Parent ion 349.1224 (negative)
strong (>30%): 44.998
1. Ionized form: [M+HCOO]-
2. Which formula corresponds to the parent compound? C16H20N2O2S
3. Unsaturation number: 8
4. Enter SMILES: COC(CNC(=O)NCc1cccs1)c1ccccc1C
5. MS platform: Orbitrap ID-X
6. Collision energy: NCE 60%
